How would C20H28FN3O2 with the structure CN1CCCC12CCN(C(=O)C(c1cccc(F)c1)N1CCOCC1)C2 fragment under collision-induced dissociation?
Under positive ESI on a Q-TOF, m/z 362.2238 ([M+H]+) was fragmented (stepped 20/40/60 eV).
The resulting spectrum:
High [over 30%]: 194.099 [C11H13FNO+], 362.224 [C20H29FN3O2+]
Mid [5 to 30%]: 103.055, 110.097 [C7H12N+], 123.061
Low [up to 5%]: 109.046 [C7H6F+], 135.049 [C8H6FN+], 139.124 [C8H15N2+], 150.072 [C9H9FN+]
Collision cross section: 187.9
